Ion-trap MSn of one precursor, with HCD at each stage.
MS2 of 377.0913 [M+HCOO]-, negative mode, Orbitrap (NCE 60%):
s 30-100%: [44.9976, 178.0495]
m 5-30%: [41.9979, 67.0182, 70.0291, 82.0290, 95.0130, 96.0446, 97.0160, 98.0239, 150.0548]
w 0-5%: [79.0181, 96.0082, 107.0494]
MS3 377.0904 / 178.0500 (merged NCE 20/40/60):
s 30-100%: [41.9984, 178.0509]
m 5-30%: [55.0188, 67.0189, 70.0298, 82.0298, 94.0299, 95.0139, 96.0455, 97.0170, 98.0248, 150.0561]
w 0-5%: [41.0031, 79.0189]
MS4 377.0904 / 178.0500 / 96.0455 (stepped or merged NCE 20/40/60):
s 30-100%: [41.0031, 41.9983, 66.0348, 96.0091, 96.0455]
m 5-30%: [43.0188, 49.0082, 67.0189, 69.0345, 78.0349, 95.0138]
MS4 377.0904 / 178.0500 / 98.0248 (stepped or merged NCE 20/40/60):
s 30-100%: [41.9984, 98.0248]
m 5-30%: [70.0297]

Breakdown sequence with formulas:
C18H18ClN2O5-, minus C9H10ClNO2 gives C9H8NO3-, minus C4H2O2 gives C5H6NO-
C18H18ClN2O5-, minus C9H10ClNO2 gives C9H8NO3-, minus C5H4O gives C4H4NO2-
1. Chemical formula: C17H17ClN2O3
2. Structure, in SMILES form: Cc1ccc(N2CC(C(=O)NCc3ccco3)CC2=O)cc1Cl
